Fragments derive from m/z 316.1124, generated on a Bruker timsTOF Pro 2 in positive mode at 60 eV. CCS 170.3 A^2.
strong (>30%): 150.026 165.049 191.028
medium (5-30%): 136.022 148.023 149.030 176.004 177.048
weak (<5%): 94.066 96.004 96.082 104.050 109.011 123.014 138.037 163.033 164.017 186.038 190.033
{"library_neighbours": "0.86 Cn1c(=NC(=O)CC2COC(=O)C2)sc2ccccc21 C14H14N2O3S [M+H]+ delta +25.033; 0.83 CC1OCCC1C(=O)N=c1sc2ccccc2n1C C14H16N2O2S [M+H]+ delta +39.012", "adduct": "[M+H]+", "formula": "C16H17N3O2S", "fragments": "191.028 C9H7N2OS+; 177.048 C9H9N2S+; 176.004 C8H4N2OS+; 165.049 C8H9N2S+; 150.026 C7H6N2S+", "smiles": "Cn1c(=NC(=O)C2CC(=O)N(C3CC3)C2)sc2ccccc21"}
